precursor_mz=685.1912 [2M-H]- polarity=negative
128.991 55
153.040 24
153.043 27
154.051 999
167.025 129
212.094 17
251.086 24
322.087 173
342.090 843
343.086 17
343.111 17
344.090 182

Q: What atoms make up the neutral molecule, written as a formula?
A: C16H19ClFNO4
Q: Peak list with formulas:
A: 154.051 C7H8NO3-, 128.991 C6H3ClF-
Q: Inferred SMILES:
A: CC1CC(C(=O)NC(C)(C)c2cccc(Cl)c2F)OC1C(=O)O
Q: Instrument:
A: Bruker timsTOF Pro 2
Q: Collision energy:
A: 60 eV
Q: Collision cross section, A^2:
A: 254.6
